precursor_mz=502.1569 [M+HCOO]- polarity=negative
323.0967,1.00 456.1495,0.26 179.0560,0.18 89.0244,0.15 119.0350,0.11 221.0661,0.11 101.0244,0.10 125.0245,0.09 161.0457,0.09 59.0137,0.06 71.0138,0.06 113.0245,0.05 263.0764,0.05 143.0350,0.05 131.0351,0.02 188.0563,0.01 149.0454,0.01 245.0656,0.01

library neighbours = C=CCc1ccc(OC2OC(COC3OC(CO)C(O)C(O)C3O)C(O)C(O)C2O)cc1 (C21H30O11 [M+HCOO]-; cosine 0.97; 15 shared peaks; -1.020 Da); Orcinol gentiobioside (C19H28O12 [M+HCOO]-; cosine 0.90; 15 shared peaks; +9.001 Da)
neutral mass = 457.1584
candidate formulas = C20H27NO11 (+0.6 ppm), C24H25ClF5N (-1.9 ppm), C19H28ClF4N3OS (+2.0 ppm), C19H31ClF2NO5P (-2.1 ppm), C19H22F3N5O5 (+3.0 ppm); 122 CHNOPSFCl formulas within 5 ppm
formula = C20H27NO11
precursor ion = C21H28NO13-
np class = Amino acids and Peptides / Amino acid glycosides / Cyanogenic glycosides
smiles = N#CC(OC1OC(COC2OC(CO)C(O)C(O)C2O)C(O)C(O)C1O)c1ccccc1
reported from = Prunus armeniaca, Prunus persica and others
instrument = Orbitrap ID-X
collision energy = NCE 20%
